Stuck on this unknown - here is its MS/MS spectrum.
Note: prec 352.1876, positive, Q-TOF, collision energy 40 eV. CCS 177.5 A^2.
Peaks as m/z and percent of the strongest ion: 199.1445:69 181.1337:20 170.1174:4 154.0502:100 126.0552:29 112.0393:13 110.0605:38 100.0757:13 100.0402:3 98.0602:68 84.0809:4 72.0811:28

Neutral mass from [M+H]+: 352.1876 - 1.0073 = 351.1803 Da.
Tolerance 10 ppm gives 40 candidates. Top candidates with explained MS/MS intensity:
C10H25N9O3S +0.6 ppm, 100%
C17H25N3O5 +2.6 ppm, 100%
C11H26N7O4P +5.5 ppm, 100%
Tie-break: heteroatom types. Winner C17H25N3O5 (+2.6 ppm, RDBE 7); runner-up C10H25N9O3S needs more element kinds.
Reading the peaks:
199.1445 C10H19N2O2+, loss of C7H7NO3
181.1337 C10H17N2O+, loss of C7H9NO4
154.0502 C7H8NO3+, loss of C10H18N2O2
126.0552 C6H8NO2+, loss of C11H18N2O3
110.0605 C6H8NO+, loss of C11H18N2O4
98.0602 C5H8NO+, loss of C12H18N2O4
72.0811 C4H10N+, loss of C13H16N2O5
Conclusion: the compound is O=C(CCN1C(=O)CCC1=O)N1CCCC(O)(C(=O)N2CCCC2)C1, formula C17H25N3O5.
